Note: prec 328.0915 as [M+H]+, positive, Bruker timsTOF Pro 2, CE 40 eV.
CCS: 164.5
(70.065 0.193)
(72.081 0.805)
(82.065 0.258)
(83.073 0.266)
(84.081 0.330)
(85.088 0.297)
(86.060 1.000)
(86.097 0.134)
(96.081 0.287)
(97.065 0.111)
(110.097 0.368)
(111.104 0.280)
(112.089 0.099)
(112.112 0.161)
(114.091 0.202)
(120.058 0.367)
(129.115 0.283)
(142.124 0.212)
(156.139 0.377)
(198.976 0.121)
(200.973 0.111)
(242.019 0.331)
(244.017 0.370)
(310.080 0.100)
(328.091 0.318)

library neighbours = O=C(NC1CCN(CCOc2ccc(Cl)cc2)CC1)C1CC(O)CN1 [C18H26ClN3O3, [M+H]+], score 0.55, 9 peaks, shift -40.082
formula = C15H22BrNO2
fragments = 156.139 C9H18NO+; 120.058 C8H8O+; 110.097 C7H12N+; 86.060 C4H8NO+; 72.081 C4H10N+
smiles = c1cccc(OCCN2CCCC(C(C)O)C2)c1Br
